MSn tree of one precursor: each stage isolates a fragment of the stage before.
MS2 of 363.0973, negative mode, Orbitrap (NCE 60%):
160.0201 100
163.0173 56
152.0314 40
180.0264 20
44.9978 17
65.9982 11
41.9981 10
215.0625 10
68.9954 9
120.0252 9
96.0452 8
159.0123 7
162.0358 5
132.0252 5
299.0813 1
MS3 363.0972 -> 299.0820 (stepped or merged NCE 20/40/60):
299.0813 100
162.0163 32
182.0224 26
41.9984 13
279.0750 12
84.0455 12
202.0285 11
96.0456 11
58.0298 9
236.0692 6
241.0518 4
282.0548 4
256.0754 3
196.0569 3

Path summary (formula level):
C15H15F4N2O4- -(CH4O3)-> C14H11F4N2O-
Ion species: [M+HCOO]-. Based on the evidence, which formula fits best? C14H14F4N2O2. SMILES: O=C1CCCC(C(=O)NCc2ccc(F)cc2C(F)(F)F)N1.
